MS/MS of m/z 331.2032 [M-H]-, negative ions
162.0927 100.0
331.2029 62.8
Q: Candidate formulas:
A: C19H28N2O3 (+1.5 ppm), C17H30F2N2S (+2.1 ppm), C14H29ClN6O (+4.0 ppm); 18 CHNOPSFCl formulas within 10 ppm
Q: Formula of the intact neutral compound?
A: C19H28N2O3
Q: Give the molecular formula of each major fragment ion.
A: 162.0927 C10H12NO-
Q: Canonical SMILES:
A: CC1CCN(C(=O)CCCCN2CCOCC2)c2c(O)cccc21
Q: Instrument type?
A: Bruker timsTOF Pro 2
Q: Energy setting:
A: 20 eV
Q: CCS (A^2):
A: 184.3
